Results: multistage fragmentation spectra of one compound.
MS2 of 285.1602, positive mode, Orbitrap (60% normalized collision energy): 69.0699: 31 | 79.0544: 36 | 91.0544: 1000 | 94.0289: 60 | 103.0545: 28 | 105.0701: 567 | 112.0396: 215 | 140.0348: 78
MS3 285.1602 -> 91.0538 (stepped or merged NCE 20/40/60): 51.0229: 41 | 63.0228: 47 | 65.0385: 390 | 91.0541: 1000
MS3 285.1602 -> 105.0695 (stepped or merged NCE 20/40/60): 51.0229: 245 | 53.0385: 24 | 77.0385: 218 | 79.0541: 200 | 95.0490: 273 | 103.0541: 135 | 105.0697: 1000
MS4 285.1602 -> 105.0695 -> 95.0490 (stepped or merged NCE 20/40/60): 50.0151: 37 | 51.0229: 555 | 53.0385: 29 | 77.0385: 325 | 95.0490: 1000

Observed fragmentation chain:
C17H21N2O2+ -(C10H14N2O2)-> C7H7+
1. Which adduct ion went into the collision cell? [M+H]+
2. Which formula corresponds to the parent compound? C17H20N2O2
3. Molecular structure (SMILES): CC(C)(C)C(NC(=O)c1cccc(=O)[nH]1)c1ccccc1
